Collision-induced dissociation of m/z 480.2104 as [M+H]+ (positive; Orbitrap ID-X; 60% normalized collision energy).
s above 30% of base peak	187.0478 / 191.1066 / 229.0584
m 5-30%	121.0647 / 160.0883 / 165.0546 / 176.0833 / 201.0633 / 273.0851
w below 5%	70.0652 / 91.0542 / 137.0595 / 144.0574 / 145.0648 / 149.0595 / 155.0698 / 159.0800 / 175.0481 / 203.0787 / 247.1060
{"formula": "C24H28F3N3O4", "groups": "methoxy, aniline nitrogen, urea, benzene ring, morpholine, pyrrolidine, trifluoromethyl", "smiles": "O1CCN(c2ccc(C(F)(F)F)cc2NC(=O)N2CCCC2c2ccc(OC)c(OC)c2)CC1"}
